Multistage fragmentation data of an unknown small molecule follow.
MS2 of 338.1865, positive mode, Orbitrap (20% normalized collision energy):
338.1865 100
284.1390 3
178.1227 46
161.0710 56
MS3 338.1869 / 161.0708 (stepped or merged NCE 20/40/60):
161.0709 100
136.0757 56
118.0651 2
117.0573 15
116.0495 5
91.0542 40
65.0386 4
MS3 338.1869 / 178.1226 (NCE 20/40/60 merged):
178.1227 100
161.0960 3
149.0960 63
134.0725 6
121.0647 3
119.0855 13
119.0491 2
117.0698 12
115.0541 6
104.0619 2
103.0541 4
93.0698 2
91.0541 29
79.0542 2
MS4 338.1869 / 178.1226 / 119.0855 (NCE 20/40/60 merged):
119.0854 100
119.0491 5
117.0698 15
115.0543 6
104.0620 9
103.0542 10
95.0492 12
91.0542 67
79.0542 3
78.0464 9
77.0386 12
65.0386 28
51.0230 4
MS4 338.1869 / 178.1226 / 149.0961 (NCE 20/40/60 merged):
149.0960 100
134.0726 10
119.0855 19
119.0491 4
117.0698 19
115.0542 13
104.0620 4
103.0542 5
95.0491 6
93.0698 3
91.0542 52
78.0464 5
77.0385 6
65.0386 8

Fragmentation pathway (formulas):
C20H24N3O2+, minus C11H15NO gives C9H9N2O+
C20H24N3O2+, minus C9H8N2O gives C11H16NO+, minus C2H5NO gives C9H11+
C20H24N3O2+, minus C9H8N2O gives C11H16NO+, minus CH3N gives C10H13O+
ADDUCT	[M+H]+
FORMULA	C20H23N3O2
SMILES	COc1ccc2c(c1)CCN(C(=O)Nc1ccc3c(n1)CCC3)CC2
